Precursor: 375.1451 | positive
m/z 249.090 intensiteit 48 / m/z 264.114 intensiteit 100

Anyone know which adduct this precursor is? [M+H]+. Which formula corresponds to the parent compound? C21H18N4O3. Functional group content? amide, methoxy, pyridine, furan. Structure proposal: COc1ccc2c(n1)c(CCNC(=O)c1ccco1)c1n2Cc2cccnc2-1. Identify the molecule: nmdpef. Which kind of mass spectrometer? Orbitrap ID-X. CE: NCE 45%.
